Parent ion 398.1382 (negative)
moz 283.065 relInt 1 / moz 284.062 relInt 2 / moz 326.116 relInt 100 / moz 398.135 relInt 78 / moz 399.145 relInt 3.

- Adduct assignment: [M-H]-
- Candidate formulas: C19H26ClNO6 (+1.5 ppm), C17H23ClFN5O3 (-4.7 ppm), C19H27FNO3PS (+5.4 ppm); 125 CHNOPSFCl formulas within 10 ppm
- Give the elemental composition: C19H26ClNO6
- Give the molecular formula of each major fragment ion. 326.116 C16H21ClNO4-
- What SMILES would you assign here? COc1cc(C(=O)N(CCC(=O)O)C2CCOCC2)cc(Cl)c1OC(C)C
- Instrument: Bruker timsTOF Pro 2
- Collision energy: 20 eV
- CCS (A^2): 205.6
